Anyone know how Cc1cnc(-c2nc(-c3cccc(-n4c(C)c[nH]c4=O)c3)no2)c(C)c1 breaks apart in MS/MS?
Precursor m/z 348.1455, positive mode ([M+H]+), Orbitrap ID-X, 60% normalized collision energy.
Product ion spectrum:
124.0753 100
106.0647 31
95.0487 8
79.0538 30
